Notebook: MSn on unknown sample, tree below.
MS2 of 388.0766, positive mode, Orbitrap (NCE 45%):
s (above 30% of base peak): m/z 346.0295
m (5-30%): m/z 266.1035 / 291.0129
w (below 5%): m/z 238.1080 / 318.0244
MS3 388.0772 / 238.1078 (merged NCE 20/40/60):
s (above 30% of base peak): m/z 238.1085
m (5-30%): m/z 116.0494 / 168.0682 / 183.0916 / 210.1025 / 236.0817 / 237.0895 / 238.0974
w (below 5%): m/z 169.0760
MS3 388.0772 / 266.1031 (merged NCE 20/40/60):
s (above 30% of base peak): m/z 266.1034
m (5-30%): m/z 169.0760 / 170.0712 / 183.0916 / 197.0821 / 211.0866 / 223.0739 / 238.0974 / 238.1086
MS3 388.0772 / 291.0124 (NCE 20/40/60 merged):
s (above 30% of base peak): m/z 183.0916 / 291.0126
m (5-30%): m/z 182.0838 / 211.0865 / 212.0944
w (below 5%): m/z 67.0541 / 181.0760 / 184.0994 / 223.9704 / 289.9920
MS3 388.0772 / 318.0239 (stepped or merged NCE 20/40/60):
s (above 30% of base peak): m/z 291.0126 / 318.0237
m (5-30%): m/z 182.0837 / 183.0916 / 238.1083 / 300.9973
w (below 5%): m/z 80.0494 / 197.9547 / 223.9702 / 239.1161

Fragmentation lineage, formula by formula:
C17H19BrN5O+, minus C4H7BrO gives C13H12N5+
C17H19BrN5O+, minus C3H7Br gives C14H12N5O+
Q: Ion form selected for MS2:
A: [M+H]+
Q: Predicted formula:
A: C17H18BrN5O
Q: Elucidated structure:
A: Cc1nc(-c2cn3c(n2)-c2ccc(Br)cc2OCC3)n(C(C)C)n1
